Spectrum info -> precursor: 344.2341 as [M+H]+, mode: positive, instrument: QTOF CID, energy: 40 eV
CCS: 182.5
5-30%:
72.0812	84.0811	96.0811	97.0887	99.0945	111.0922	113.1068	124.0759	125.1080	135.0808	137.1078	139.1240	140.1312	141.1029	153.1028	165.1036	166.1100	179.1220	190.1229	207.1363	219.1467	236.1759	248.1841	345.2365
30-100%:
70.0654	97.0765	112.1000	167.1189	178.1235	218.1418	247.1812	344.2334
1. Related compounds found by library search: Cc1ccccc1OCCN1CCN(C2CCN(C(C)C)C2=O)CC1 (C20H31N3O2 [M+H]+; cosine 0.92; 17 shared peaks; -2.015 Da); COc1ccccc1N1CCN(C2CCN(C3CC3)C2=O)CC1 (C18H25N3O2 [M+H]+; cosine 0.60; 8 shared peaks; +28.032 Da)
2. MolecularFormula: C20H29N3O2
3. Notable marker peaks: 70.0654 = pyrrolinium (proline/pyrrolidine immonium)
4. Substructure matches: lactam; tertiary amine; benzene ring; piperazine
5. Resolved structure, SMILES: C1CC(N2CCN(CCOc3ccccc3C)CC2)C(=O)N1C1CC1
